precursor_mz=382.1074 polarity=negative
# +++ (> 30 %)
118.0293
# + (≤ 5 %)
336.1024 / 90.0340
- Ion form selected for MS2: [M+HCOO]-
- Which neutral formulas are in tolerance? C15H19N3O4S (-1.3 ppm), C14H24ClNO4S (-6.7 ppm), C10H17ClFN7O3 (+7.9 ppm); 68 CHNOPSFCl formulas within 10 ppm
- what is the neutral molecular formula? C15H19N3O4S
- Key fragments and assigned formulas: 118.0293 C7H4NO-
- Chemical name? N-[2-(4-cyanophenoxy)ethyl]-3-methanesulfonylpyrrolidine-1-carboxamide
- Any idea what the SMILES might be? CS(=O)(=O)C1CCN(C(=O)NCCOc2ccc(C#N)cc2)C1
- Instrument: Bruker timsTOF Pro 2
- Which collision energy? stepped 20/40/60 eV
- CCS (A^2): 189.2
